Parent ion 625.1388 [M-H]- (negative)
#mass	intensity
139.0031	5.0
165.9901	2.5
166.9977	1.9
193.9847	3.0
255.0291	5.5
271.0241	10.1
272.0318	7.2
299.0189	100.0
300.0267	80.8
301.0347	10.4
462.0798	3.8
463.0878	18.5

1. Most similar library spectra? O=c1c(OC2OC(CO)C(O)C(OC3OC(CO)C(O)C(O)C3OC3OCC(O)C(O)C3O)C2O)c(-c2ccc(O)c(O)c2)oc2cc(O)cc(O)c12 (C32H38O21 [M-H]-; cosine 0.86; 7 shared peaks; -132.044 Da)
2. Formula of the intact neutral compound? C27H30O17
3. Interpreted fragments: 463.0878 C21H19O12-, 462.0798 C21H18O12-, 301.0347 C15H9O7-, 300.0267 C15H8O7-, 299.0189 C15H7O7-, 272.0318 C14H8O6-, 271.0241 C14H7O6-, 255.0291 C14H7O5-
4. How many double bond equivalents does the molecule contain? 13
5. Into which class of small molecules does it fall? Flavonoids
6. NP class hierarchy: Shikimates and Phenylpropanoids; Flavonoids; Flavonols
7. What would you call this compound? Linocinamarin
8. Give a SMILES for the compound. O=c1c(OC2OC(CO)C(O)C(O)C2O)c(-c2ccc(O)cc2)oc2c(OC3OC(CO)C(O)C(O)C3O)c(O)cc(O)c12
9. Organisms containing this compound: Rhodiola rosea
10. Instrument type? Orbitrap ID-X
11. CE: NCE 45
